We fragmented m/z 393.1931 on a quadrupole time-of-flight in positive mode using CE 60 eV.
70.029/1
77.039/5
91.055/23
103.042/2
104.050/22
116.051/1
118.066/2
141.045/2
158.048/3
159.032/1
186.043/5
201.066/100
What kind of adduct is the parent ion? [M+H]+
Chemical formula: C22H24N4O3
Fragment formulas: 201.066 C11H9N2O2+, 186.043 C10H6N2O2+, 104.050 C7H6N+, 91.055 C7H7+, 77.039 C6H5+
SMILES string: COc1cn(-c2ccccc2)nc1C(=O)NCCC(=O)N(C)Cc1ccccc1
Proper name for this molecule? N-benzyl-3-[(4-methoxy-1-phenyl-1H-pyrazol-3-yl)formamido]-N-methylpropanamide
